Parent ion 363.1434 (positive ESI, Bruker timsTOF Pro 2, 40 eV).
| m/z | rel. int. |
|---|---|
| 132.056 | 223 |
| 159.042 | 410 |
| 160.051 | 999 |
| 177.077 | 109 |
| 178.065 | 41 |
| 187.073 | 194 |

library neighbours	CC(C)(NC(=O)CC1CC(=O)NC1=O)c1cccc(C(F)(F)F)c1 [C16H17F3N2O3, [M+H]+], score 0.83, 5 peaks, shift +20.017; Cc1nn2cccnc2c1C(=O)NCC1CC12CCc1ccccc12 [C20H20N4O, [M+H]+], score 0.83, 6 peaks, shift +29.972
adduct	[M+H]+
formula	C18H17F3N4O
precursor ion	C18H18F3N4O+
fragments	187.073 C10H10F3+; 177.077 C8H9N4O+; 160.051 C8H6N3O+; 132.056 C7H6N3+
rdbe	11
smiles	Cn1cnc2c(C(=O)NC(C)(C)c3ccc(C(F)(F)F)cc3)ccnc21
name	3-methyl-N-{2-[4-(trifluoromethyl)phenyl]propan-2-yl}-3H-imidazo[4,5-b]pyridine-7-carboxamide
